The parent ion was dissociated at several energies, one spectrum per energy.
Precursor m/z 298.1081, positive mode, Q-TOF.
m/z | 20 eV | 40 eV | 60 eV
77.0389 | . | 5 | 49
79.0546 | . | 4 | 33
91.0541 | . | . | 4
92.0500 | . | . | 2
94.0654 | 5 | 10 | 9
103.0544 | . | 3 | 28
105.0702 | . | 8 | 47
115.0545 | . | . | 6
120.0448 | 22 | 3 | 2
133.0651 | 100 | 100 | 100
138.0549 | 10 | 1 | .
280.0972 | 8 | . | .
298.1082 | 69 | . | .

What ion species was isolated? [M+H]+
Anyone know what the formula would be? C17H15NO4
Proposed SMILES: O=C(Cc1ccc2c(c1)CCO2)Nc1ccc(C(=O)O)cc1
Any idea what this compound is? 4-[2-(2,3-dihydro-1-benzofuran-5-yl)acetamido]benzoic acid
